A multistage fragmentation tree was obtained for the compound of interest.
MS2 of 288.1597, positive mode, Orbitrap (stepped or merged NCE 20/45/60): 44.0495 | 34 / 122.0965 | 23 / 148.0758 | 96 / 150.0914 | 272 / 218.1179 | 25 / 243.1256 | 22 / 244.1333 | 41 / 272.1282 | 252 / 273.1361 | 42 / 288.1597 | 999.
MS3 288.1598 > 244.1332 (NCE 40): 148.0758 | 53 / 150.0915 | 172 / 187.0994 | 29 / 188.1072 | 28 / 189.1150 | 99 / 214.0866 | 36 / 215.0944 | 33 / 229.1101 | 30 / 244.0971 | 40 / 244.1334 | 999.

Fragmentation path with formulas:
C17H22NO3+ -(C2H4O)-> C15H18NO2+
{"adduct": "[M+H]+", "formula": "C17H21NO3", "smiles": "COc1ccc(C23CCC(=O)C=C2N(C)CC3)cc1OC", "name": "D7-Mesembrenone"}
